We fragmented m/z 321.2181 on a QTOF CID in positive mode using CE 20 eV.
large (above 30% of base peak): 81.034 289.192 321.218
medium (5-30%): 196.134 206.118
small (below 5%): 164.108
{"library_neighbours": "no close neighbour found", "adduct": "[M+H]+", "formula": "C18H28N2O3", "precursor_ion": "C18H29N2O3+", "fragments": "289.192 C17H25N2O2+; 206.118 C12H16NO2+; 81.034 C5H5O+", "neutral_losses": "CH4O (methanol) to 289.192", "smiles": "COC1(CNC(=O)N(Cc2ccoc2)C2CCCCC2)CCC1"}
